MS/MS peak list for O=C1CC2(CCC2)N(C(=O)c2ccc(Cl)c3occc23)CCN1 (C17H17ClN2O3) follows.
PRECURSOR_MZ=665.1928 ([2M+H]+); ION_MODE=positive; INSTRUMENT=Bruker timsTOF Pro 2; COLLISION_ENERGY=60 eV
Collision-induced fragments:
**intense (30-100%)** 95.050 [C6H7O+], 137.108 [C8H13N2+], 178.990 [C9H4ClO2+]
**moderate (5-30%)** 96.081 [C6H10N+], 222.032 [C11H9ClNO2+]
**faint (0-5%)** 135.091 [C8H11N2+], 138.091 [C8H12NO+]
Collision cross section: 249.3
